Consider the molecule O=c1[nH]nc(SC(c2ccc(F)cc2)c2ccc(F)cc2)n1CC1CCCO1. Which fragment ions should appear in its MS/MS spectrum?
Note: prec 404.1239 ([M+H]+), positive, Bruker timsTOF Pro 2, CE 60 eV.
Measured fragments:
Major (>30%) at m/z 183.0615 203.0677.
Moderate (5-30%) at m/z 201.0519 202.0592.
Minor (<5%) at m/z 170.0536 188.0440.
CCS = 191.7
